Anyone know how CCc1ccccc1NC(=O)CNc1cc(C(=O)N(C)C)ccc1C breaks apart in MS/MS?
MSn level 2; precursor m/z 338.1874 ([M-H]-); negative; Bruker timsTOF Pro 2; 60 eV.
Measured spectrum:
[116.051,3%] [C8H6N-]  [120.081,14%] [C8H10N-]  [130.065,7%] [C9H8N-]  [131.036,3%] [C8H5NO-]  [145.053,8%] [C9H7NO-]  [171.055,23%] [C10H7N2O-]
[187.089,100%] [C11H11N2O-]
Collision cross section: 191.9
